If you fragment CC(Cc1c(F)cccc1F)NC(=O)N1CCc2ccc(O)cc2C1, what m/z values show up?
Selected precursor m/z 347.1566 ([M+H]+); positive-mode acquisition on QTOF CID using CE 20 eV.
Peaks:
- Big peaks: 150.0920; 176.0712 [C10H10NO2+]; 347.1572 [C19H21F2N2O2+]
- Mid-size peaks: 121.0653 [C8H9O+]
- Small peaks: 133.0655
Collision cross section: 178.2
